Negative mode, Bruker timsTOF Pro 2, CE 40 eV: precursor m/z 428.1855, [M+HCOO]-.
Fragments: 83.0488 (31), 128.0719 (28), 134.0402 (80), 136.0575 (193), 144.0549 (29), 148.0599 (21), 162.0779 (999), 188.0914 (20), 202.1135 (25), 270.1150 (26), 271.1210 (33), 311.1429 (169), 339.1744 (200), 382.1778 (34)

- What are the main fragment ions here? 339.1744 C18H20FN6-, 311.1429 C16H16FN6-, 162.0779 C7H8N5-, 136.0575 C8H7FN-, 134.0402 C8H5FN-
- Annotation, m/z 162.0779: C7H8N5-
- From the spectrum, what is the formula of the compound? C19H22FN7O
- Structure, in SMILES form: n1cc2c(N3CCN(C(C(N)=O)c4ccc(F)cc4)CC3)nc(C)nc2n1C
